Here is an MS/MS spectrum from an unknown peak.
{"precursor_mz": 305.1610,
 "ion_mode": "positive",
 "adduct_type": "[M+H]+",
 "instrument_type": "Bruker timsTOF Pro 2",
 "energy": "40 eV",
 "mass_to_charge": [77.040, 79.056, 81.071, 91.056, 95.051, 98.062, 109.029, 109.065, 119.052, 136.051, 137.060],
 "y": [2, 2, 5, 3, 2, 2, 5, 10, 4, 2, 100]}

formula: C15H20N4O3
smiles: CC(C)c1occc1C(=O)N1CCC(O)(Cn2ccnn2)C1
